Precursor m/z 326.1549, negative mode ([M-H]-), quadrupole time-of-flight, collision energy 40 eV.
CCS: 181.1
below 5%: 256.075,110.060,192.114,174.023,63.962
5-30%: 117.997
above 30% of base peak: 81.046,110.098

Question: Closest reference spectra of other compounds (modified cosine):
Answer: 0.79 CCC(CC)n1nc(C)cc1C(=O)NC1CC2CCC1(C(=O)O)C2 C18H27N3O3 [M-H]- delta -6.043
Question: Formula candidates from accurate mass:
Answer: C15H25N3O3S (+1.6 ppm), C14H27ClFNO4 (+2.8 ppm), C14H30ClNO3S (-4.0 ppm); 35 CHNOPSFCl formulas within 10 ppm
Question: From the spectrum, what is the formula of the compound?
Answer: C15H25N3O3S
Question: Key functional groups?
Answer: amide; sulfone; pyrazole
Question: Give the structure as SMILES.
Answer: n1c(C)cc(C(=O)NC2CCS(=O)(=O)CC2)n1C(CC)CC
Question: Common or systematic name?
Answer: N-(1,1-dioxo-1lambda6-thian-4-yl)-3-methyl-1-(pentan-3-yl)-1H-pyrazole-5-carboxamide
